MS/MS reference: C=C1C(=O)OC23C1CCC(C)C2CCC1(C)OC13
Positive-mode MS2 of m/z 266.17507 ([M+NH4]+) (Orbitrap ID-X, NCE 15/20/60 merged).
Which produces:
**intense, >30%** 143.08572, 185.13281, 189.09129, 231.13854
**moderate, 5-30%** 91.05414, 105.06986, 117.06991, 119.08561, 128.06216, 129.07000, 131.08566, 145.10138, 177.09143, 191.10692, 203.14342, 249.14907
